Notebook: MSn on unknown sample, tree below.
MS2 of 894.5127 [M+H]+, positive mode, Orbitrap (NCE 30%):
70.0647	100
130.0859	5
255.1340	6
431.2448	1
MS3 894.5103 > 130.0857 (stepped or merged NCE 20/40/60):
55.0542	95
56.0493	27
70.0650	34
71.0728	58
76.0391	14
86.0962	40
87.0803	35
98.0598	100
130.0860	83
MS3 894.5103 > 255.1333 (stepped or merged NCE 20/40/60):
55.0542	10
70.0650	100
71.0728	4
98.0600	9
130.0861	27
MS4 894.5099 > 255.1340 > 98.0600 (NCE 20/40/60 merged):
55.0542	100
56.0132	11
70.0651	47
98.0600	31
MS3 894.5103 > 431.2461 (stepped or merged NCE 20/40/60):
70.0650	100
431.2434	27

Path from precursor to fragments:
C50H68N7O8+ -(C44H56N6O6)-> C6H12NO2+
C50H68N7O8+ -(C38H49N5O4)-> C12H19N2O4+
1. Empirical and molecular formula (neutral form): C50H67N7O8
2. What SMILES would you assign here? COC(=O)NC(C(=O)N1CCCC1C(=O)Nc1ccc(C2CCC(c3ccc(NC(=O)C4CCCN4C(=O)C(NC(=O)OC)C(C)C)cc3)N2c2ccc(C(C)(C)C)cc2)cc1)C(C)C
3. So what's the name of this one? Ombitasvir
